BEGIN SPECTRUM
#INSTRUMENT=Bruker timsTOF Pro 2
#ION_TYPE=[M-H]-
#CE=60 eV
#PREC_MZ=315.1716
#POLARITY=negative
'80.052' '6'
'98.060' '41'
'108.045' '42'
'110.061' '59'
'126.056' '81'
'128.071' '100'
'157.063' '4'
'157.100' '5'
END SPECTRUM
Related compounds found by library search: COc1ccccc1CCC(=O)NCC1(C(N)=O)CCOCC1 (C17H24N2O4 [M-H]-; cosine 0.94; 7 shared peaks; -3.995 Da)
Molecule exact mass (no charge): 316.1787
Formula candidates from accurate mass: C10H26ClFN6O2 (-0.3 ppm), C18H24N2O3 (+0.6 ppm), C12H25N6O2P (+3.8 ppm), C12H26F2N2O5 (-6.6 ppm), C16H23F3N2O (+8.3 ppm); 24 CHNOPSFCl formulas within 10 ppm
Predicted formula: C18H24N2O3
Annotate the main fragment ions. 128.071 C6H10NO2-; 126.056 C6H8NO2-; 110.061 C6H8NO-; 108.045 C6H6NO-; 98.060 C5H8NO-
Putative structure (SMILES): NC(=O)C1(CNC(=O)Cc2ccc3c(c2)CCC3)CCOCC1
State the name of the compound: 4-{[2-(2,3-dihydro-1H-inden-5-yl)acetamido]methyl}oxane-4-carboxamide
